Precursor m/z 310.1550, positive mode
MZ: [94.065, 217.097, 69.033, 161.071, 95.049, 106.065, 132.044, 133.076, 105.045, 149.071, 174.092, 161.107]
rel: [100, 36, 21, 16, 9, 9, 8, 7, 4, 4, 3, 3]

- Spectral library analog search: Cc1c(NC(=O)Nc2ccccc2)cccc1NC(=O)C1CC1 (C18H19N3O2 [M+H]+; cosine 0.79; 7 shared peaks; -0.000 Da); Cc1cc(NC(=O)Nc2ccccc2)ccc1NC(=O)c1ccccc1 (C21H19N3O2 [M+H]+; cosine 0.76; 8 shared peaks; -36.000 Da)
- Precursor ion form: [M+H]+
- Monoisotopic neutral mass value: 309.1477
- Formula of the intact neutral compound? C18H19N3O2
- Which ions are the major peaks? 217.097 C12H13N2O2+; 161.071 C9H9N2O+; 106.065 C7H8N+; 94.065 C6H8N+; 69.033 C4H5O+
- Which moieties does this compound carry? lactam, urea, benzene ring
- Structure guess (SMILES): Cc1ccc(NC(=O)Nc2ccccc2)cc1N1CCCC1=O
- MS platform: Orbitrap ID-X
- Energy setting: NCE 60
